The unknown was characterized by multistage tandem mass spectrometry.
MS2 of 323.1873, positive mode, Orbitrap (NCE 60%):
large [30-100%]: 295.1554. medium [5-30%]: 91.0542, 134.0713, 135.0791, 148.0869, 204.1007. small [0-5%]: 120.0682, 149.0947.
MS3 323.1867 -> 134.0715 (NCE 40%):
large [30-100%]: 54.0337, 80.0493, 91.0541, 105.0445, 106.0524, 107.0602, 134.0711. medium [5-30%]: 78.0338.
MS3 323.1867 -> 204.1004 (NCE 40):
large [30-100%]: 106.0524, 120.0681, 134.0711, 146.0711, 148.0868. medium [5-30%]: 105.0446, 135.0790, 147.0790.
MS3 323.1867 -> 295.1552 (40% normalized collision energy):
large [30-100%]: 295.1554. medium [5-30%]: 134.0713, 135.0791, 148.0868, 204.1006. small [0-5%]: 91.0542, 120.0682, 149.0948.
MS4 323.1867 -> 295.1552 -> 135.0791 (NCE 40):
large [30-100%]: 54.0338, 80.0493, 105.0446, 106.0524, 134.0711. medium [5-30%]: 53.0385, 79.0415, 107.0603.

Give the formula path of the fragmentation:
C19H23N4O+ -(C12H15NO)-> C7H8N3+
C19H23N4O+ -(C9H11)-> C10H12N4O+
C19H23N4O+ -(C2H4)-> C17H19N4O+ -(C10H10NO)-> C7H9N3+
1. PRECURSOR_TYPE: [M+H]+
2. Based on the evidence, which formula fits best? C19H22N4O
3. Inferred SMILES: c1cccc(CN2CCN(c3cc(C4CCC4)ncn3)CC2=O)c1
